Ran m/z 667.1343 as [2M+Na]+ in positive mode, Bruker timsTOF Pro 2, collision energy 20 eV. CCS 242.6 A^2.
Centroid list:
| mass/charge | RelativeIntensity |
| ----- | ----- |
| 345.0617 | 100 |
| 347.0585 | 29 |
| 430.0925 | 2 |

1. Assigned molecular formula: C15H15ClN2O4
